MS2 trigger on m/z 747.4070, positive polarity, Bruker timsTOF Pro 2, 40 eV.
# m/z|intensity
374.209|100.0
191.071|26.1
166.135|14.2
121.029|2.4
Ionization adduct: [2M+H]+. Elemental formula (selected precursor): C40H55N6O8+. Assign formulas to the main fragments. 374.209 C20H28N3O4+, 191.071 C11H11O3+, 166.135 C9H16N3+. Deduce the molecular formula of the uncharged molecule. C20H27N3O4. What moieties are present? amide; urea; benzene ring; piperidine. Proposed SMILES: O=C(c1ccc(OC2CCOC2)cc1)N1CCC(N2CCCNC2=O)CC1. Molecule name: 1-{1-[4-(oxolan-3-yloxy)benzoyl]piperidin-4-yl}-1,3-diazinan-2-one.
